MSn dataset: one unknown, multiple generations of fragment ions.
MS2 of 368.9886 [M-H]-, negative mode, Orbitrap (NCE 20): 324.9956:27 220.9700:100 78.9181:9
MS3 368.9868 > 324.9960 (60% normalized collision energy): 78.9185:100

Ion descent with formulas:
C17H10BrN2O3- -(CO2)-> C16H10BrN2O-
formula	C17H11BrN2O3
smiles	O=C(O)c1ccccc1C(=O)Nc1ccc(Br)c2cccnc12
